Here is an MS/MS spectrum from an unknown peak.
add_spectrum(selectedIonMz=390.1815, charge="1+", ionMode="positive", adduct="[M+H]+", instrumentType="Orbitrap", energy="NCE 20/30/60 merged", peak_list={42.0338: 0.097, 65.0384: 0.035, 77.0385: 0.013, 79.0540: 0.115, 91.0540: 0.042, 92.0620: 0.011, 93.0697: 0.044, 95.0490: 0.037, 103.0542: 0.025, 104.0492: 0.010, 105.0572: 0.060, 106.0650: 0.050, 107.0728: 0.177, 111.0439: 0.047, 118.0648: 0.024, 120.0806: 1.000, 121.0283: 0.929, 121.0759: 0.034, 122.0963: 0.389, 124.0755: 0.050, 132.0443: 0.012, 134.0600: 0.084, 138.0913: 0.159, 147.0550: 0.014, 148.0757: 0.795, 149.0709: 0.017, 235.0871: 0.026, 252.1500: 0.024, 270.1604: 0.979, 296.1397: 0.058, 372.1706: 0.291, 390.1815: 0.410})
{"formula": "C23H23N3O3", "smiles": "c1c(NC(=O)c2cccc(N(C)C)c2)ccc(C)c1NC(=O)c1ccc(O)cc1"}
